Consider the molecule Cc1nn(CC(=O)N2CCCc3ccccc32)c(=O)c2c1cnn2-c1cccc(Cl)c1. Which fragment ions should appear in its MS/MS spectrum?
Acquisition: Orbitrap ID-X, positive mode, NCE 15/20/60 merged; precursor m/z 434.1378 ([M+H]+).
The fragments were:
intense: 273.0537 [C13H10ClN4O+]; 301.0487 [C14H10ClN4O2+] | moderate: 216.0323; 245.0586 [C12H10ClN4+]; 246.0426 | faint: 81.0445; 183.0789; 218.0478
